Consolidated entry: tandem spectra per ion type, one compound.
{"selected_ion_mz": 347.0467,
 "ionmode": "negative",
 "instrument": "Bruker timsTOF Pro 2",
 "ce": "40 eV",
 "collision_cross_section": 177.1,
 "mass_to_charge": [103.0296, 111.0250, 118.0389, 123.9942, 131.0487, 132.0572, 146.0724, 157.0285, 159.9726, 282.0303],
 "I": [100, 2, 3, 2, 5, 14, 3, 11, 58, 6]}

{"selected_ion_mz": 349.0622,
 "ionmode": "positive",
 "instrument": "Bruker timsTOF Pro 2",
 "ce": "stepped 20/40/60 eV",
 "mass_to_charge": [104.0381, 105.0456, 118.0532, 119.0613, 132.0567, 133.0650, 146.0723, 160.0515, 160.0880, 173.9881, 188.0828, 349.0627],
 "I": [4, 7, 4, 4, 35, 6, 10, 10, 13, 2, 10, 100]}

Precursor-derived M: 348.0540 from 347.0467 as [M-H]-, 348.0549 from 349.0622 as [M+H]+.
formula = C16H14Cl2N4O
fragments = from the [M-H]- precursor, 103.0296 C6H3N2-
smiles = CCN(CC(=O)Nc1c(Cl)cccc1Cl)c1ccc(C#N)nc1
